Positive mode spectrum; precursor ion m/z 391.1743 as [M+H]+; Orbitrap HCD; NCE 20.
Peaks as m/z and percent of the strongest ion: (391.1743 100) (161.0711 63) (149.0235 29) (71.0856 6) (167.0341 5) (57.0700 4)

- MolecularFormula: C20H21F3N4O
- Predicted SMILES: O=c1[nH]c2ccccc2n1CCN1CCN(c2cccc(C(F)(F)F)c2)CC1
- State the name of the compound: Flibanserin
